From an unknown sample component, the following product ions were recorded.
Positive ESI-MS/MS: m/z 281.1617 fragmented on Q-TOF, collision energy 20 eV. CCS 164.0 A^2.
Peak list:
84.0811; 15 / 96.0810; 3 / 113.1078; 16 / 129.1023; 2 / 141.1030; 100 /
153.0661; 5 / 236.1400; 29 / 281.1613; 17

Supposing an [M+H]+ ion, M works out to 281.1617 - 1.0073 = 280.1544 Da.
Candidates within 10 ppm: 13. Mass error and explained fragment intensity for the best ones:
C10H21FN4O4 -0.9 ppm, 97%
C13H20N4O3 +3.2 ppm, 100%
C8H21ClN8O +6.2 ppm, 100%
Result: C13H20N4O3 (+3.2 ppm, RDBE 6). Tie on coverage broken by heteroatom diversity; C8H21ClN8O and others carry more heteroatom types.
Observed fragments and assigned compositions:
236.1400 C12H18N3O2+, loss of formamide (or NH3 + CO) (CH3NO)
153.0661 C7H9N2O2+, loss of C6H12N2O
141.1030 C7H13N2O+, loss of C6H8N2O2
113.1078 C6H13N2+, loss of C7H8N2O3
84.0811 C5H10N+, loss of C8H11N3O3; tetrahydropyridinium (piperidine type)
Spectrum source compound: Cc1cc(NC(=O)CCN2CCCCC2C(N)=O)no1, C13H20N4O3.
Stereochemistry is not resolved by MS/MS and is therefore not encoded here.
